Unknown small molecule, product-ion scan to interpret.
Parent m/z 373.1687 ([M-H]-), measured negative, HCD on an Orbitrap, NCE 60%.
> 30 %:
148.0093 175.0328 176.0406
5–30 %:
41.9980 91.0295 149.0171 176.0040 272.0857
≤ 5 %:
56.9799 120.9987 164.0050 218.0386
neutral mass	374.1776
precursor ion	C19H25N4O2S-
fragments	272.0857 C14H14N3OS-, 176.0040 C8H4N2OS-, 149.0171 C7H5N2S-, 148.0093 C7H4N2S-, 41.9980 CNO-
diagnostic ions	41.9980 = cyanate
formula	C19H26N4O2S
rdbe	9
groups	amide; tertiary amine; morpholine; thiophene; pyrazole
smiles	CC(NC(=O)c1ccc(-c2ccn[nH]2)s1)C1(N2CCOCC2)CCCC1
